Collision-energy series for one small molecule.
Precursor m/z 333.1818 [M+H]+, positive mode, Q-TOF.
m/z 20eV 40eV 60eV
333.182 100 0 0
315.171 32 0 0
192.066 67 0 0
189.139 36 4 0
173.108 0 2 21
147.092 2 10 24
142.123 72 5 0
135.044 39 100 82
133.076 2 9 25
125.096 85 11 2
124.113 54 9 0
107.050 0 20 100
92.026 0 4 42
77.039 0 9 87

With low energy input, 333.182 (C18H25N2O4+) is the prominent product ion; with high energy input, 107.050 (C7H7O+) is.
Fragments	315.171 C18H23N2O3+; 192.066 C10H10NO3+; 189.139 C12H17N2+; 173.108 C11H13N2+; 147.092 C9H11N2+; 142.123 C8H16NO+; 135.044 C8H7O2+; 133.076 C8H9N2+
Formula	C18H24N2O4
Smiles	COc1cccc(C(=O)NCC(=O)NC2(C)CCOC2C2CC2)c1
